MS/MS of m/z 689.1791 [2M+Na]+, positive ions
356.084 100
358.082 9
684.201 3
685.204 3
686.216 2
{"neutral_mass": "333.0947", "formula": "C16H16FN3O2S", "instrument": "Bruker timsTOF Pro 2", "collision_energy": "20 eV", "ccs": "240.3"}
